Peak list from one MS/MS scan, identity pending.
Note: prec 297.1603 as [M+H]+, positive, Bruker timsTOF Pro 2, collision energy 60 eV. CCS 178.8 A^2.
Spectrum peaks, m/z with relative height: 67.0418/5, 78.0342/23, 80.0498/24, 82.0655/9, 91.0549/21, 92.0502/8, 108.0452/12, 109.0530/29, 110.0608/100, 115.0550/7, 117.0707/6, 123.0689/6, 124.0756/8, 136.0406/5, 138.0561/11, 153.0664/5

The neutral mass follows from [M+H]+ as 297.1603 - 1.0073 = 296.1530 Da.
Mass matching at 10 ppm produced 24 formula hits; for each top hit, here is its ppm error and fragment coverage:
C18H20N2O2 +1.8 ppm, 97%
C15H21FN2O3 -2.0 ppm, 97%
C8H21FN8OS -4.3 ppm, 75%
C11H17FN8O +7.1 ppm, 94%
C15H24N2O2S -9.5 ppm, 97%
Coverage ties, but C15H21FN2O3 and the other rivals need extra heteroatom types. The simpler C18H20N2O2 is right (+1.8 ppm; RDBE 10).
Fragment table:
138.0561 C7H8NO2+, loss of C11H13N
110.0608 C6H8NO+, loss of C12H13NO
109.0530 C6H7NO+, loss of C12H14NO
108.0452 C6H6NO+, loss of C12H15NO
91.0549 C7H7+, loss of C11H14N2O2; benzyl/tropylium
80.0498 C5H6N+, loss of C13H15NO2
78.0342 C5H4N+, loss of C13H17NO2
Final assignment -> 1-methyl-4-(4-phenylpiperidine-1-carbonyl)-1,2-dihydropyridin-2-one, C18H20N2O2, Cn1ccc(C(=O)N2CCC(c3ccccc3)CC2)cc1=O
